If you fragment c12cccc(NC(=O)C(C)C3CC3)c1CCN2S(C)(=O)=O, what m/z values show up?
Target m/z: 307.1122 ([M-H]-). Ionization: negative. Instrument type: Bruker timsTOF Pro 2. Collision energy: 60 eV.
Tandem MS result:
    130.0539/43 C8H6N2-
    131.0617/100 C8H7N2-
    157.0409/9 C9H5N2O-
    159.0559/3 C9H7N2O-
    227.1199/23 C14H15N2O-
